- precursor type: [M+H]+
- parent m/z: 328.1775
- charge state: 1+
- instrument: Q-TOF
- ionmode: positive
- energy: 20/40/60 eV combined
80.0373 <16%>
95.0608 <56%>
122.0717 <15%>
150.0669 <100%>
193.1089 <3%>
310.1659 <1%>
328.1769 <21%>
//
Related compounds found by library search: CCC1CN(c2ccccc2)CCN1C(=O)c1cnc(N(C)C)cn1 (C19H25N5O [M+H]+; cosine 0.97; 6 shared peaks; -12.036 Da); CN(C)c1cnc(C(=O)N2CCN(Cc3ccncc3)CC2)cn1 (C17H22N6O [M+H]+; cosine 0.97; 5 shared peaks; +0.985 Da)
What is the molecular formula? C17H21N5O2
Assign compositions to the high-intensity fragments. 150.0669 C7H8N3O+, 95.0608 C5H7N2+, 80.0373 C4H4N2+
Which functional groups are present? amide, phenol, aniline nitrogen, benzene ring, piperazine
SMILES: CN(C)c1cnc(C(=O)N2CCN(c3cccc(O)c3)CC2)cn1
